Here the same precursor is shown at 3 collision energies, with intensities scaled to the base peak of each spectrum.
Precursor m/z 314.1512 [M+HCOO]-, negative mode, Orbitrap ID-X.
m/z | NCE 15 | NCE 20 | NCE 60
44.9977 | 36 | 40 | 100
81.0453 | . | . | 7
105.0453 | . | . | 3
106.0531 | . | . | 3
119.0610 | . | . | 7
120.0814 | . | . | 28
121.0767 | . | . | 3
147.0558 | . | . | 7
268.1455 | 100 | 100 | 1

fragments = 268.1455 C16H18N3O-; 120.0814 C8H10N-
formula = C16H19N3O
name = rac-(1R,2R)-N-(3,4-dimethylphenyl)-2-(1-methyl-1H-imidazol-5-yl)cyclopropane-1-carboxamide
smiles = Cc1ccc(NC(=O)C2CC2c2cncn2C)cc1C
